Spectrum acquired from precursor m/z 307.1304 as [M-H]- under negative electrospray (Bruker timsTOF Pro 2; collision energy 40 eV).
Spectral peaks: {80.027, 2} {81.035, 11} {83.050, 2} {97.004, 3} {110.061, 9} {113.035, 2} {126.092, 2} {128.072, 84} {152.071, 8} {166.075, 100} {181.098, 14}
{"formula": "C15H20N2O5", "smiles": "O=C(O)C1CCCN(C(=O)CN(C)C(=O)c2ccc(C)o2)C1"}
